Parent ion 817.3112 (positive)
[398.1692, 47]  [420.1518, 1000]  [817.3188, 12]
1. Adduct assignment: [2M+Na]+
2. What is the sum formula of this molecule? C19H22F3N3O3
3. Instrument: Bruker timsTOF Pro 2
4. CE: 20 eV
5. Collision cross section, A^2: 273.8
